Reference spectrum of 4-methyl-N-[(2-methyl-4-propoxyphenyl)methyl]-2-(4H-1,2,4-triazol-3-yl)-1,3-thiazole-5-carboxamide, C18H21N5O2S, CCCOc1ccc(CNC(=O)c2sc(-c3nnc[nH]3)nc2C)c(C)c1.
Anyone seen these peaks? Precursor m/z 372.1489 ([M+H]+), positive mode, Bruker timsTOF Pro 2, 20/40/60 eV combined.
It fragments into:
# dominant, above 30% of base peak
121.0653,372.1495
# intermediate, 5-30%
77.0389,112.0219,163.1122,167.0392,193.0185,210.0446,222.0446
# minor, below 5%
91.0546,165.0225
